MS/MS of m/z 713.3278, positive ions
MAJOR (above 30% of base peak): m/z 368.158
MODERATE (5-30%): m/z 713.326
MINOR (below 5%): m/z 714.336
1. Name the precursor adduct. [2M+Na]+
2. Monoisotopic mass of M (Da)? 345.1689
3. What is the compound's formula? C18H23N3O4
4. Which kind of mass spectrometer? Bruker timsTOF Pro 2
5. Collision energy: 20 eV
6. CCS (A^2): 265.7
